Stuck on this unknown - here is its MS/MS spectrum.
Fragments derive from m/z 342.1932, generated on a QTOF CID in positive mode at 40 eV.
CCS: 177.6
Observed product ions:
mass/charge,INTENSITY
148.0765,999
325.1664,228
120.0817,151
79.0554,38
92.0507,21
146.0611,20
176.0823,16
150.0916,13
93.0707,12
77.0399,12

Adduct [M+H]+ -> M = 342.1932 - 1.0073 = 341.1859 Da
Against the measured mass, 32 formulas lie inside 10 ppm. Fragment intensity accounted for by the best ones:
C15H24FN5O3 -1.2 ppm, 100%
C18H23N5O2 +2.2 ppm, 100%
C13H24ClN9 +4.7 ppm, 100%
Tie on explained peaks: C18H23N5O2 vs C13H24ClN9. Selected C18H23N5O2 at +2.2 ppm, RDBE 10.
Peak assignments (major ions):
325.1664 C18H21N4O2+, loss of ammonia (H3N)
148.0765 C9H10NO+, loss of C9H14N4O
120.0817 C8H10N+, loss of C10H14N4O2
With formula C18H23N5O2, the structure that explains the spectrum is CC(C)c1ccc(C(=O)N2CCCC(c3cc(C(N)=O)[nH]n3)C2)cn1.
